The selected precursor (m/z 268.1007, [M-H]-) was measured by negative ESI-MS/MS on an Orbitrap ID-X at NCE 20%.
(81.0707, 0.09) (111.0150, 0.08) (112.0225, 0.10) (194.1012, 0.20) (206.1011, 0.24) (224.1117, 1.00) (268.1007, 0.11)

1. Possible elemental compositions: C14H12FN5 (+1.1 ppm), C11H21F2NS2 (-1.4 ppm), C7H20N5O2PS (+1.6 ppm), C13H19NO3S (-2.2 ppm), C11H13F2N5O (-3.1 ppm); 7 CHNOPSFCl formulas within 5 ppm
2. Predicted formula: C13H19NO3S
3. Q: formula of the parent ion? C13H18NO3S-
4. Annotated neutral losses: CO2 (carbon dioxide) to 224.1117
5. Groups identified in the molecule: carboxylic acid, alcohol, tertiary amine, thiophene
6. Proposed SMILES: O=C(O)c1sccc1CN1CCCCCC1CO
